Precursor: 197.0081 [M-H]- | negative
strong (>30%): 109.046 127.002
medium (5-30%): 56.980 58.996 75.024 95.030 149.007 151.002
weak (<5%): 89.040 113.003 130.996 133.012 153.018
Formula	C9H7FO2S
Smiles	O=C(O)C1Cc2c(F)cccc2S1
Name	4-fluoro-2,3-dihydro-1-benzothiophene-2-carboxylic acid
Instrument	Orbitrap ID-X
Collision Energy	NCE 60%
